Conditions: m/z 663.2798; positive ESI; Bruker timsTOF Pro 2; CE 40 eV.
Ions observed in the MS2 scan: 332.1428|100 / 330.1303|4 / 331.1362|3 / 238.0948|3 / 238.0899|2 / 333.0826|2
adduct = [2M+H]+
neutral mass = 331.1354
formula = C17H21N3O2S
precursor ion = C34H43N6O4S2+
fragments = 332.1428 C17H22N3O2S+
smiles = O=S(=O)(c1cccc(CNc2ccccn2)c1)N1CCCCC1
